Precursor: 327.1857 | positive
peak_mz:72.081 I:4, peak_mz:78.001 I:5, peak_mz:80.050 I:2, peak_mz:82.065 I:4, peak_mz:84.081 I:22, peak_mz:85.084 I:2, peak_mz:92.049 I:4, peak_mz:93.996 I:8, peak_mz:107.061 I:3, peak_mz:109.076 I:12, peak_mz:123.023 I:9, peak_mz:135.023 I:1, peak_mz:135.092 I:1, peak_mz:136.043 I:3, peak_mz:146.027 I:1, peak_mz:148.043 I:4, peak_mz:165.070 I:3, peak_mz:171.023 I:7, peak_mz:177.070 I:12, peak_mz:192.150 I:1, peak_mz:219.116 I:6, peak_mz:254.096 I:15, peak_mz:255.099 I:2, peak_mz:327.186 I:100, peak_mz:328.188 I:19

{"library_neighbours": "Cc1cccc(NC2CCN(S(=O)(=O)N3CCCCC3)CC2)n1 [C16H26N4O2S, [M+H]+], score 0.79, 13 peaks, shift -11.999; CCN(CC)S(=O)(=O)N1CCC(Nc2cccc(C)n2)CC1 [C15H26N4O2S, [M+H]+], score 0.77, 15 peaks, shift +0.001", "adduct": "[M+H]+", "candidate_formulas": "C12H27FN4O3S (-1.1 ppm), C15H26N4O2S (+2.4 ppm), C17H27ClN2O2 (+7.1 ppm); 31 CHNOPSFCl formulas within 10 ppm", "formula": "C15H26N4O2S", "precursor_ion": "C15H27N4O2S+", "smiles": "Cc1cccc(NC2CCN(S(=O)(=O)N(C)C(C)C)CC2)n1", "instrument": "Bruker timsTOF Pro 2", "collision_energy": "stepped 20/40/60 eV", "ccs": "172.6"}
